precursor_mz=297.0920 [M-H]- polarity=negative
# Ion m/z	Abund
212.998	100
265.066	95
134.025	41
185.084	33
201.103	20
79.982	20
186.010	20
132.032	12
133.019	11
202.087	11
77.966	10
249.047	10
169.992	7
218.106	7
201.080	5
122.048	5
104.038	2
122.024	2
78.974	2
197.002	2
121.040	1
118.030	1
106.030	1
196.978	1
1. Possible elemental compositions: C13H15F5O2 (+0.2 ppm), C13H18N2O4S (+1.8 ppm), C11H20F2N2OS2 (+2.6 ppm), C10H17ClF2N4O2 (-5.1 ppm); 44 CHNOPSFCl formulas within 10 ppm
2. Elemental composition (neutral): C13H18N2O4S
3. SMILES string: c1c(S(N)(=O)=O)ccc(OC)c1NC(=O)C1CCCC1
4. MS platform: Bruker timsTOF Pro 2
5. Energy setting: 40 eV
6. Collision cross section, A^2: 171.1
